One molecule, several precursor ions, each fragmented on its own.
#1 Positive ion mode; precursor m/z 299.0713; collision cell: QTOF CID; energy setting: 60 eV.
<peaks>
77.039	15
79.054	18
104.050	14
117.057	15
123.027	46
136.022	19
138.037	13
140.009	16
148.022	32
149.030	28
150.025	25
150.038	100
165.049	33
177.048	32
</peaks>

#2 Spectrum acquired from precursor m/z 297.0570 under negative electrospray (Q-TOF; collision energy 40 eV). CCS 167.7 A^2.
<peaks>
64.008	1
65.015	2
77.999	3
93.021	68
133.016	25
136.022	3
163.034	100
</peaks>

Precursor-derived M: 298.0640 from 299.0713 as [M+H]+; 298.0643 from 297.0570 as [M-H]-.
1. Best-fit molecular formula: C13H10N6OS
2. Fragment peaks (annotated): from the [M+H]+ precursor, 177.048 C9H9N2S+; 165.049 C8H9N2S+; 150.038 C8H8NS+; 149.030 C8H7NS+; 148.022 C8H6NS+
3. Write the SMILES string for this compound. Cc1cccc2sc(NC(=O)Cn3cnc(C#N)n3)nc12
